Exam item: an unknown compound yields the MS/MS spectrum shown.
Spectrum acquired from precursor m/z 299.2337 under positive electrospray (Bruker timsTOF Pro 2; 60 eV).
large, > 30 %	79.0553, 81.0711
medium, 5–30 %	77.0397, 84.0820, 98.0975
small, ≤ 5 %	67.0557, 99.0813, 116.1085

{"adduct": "[M+H]+", "neutral_mass": "298.2256", "precursor_ion": "C16H31N2O3+", "fragments": "98.0975 C6H12N+, 84.0820 C5H10N+, 81.0711 C6H9+, 79.0553 C6H7+, 77.0397 C6H5+", "formula": "C16H30N2O3", "groups": "methoxy, urea", "smiles": "CC(C)OC1CCC(NC(=O)NC2CCC(OC)C2)CC1"}
